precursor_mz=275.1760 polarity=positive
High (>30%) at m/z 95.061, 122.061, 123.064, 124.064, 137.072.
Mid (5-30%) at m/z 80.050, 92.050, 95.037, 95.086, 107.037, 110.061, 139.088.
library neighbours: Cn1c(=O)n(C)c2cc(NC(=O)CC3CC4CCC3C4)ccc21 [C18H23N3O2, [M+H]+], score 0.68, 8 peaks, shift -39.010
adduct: [M+H]+
formula: C16H22N2O2
groups: amide; methoxy; pyridine
smiles: O(C)c1cncc(CNC(=O)CC2CC3CCC2C3)c1
instrument: Bruker timsTOF Pro 2
collision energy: 60 eV
ccs: 173.2
